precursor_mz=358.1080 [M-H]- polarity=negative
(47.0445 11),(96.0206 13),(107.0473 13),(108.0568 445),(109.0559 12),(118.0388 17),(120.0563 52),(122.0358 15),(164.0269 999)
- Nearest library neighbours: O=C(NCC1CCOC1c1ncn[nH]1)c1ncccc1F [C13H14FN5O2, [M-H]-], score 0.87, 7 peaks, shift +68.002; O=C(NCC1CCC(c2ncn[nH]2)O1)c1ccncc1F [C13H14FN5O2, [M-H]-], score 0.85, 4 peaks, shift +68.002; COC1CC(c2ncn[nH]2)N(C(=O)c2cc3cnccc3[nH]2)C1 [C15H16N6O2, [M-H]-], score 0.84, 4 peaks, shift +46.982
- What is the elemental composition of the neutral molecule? C17H18ClN5O2
- Which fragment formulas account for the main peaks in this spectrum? 164.0269 C9H7ClN-; 120.0563 C6H6N3-; 108.0568 C5H6N3-
- functional_groups: amide, benzene ring, indole, aryl chloride
- Give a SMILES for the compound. c1ccc2c(c1)c(Cl)c(C(=O)NCC1CCOC1c1ncn[nH]1)n2C
- Instrument: Bruker timsTOF Pro 2
- Energy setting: 60 eV
- CCS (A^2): 183.3
